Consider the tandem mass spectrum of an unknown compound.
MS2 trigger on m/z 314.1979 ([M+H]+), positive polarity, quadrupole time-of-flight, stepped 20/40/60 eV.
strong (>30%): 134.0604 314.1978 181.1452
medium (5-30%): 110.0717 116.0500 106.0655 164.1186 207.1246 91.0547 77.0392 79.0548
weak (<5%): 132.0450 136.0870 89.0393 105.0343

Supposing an [M+H]+ ion, M works out to 314.1979 - 1.0073 = 313.1906 Da.
Candidate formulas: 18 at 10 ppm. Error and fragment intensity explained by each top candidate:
C17H23N5O +1.2 ppm, 100%
C14H24FN5O2 -2.5 ppm, 90%
C15H28N3O2P -4.1 ppm, 74%
C14H27N5OS -9.6 ppm, 90%
C17H23N5O (+1.2 ppm, RDBE 9) gives the best fit to the product ions.
Peak-by-peak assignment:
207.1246 C10H15N4O+, loss of C7H9N
181.1452 C9H17N4+, loss of C8H7NO
164.1186 C9H14N3+, loss of C8H10N2O
134.0604 C8H8NO+, loss of C9H16N4
116.0500 C8H6N+, loss of C9H18N4O
110.0717 C5H8N3+, loss of C12H16N2O
106.0655 C7H8N+, loss of C10H16N4O
Assign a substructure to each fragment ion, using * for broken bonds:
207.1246 *C(=O)NC1CCN(c2nccn2C)CC1
181.1452 *NC1CCN(c2nccn2C)CC1
164.1186 *C1CCN(c2nccn2C)CC1
134.0604 *C(=O)c1ccccc1NC
The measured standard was N-[1-(1-methyl-1H-imidazol-2-yl)piperidin-4-yl]-2-(methylamino)benzamide (C17H23N5O), SMILES CNc1ccccc1C(=O)NC1CCN(c2nccn2C)CC1.
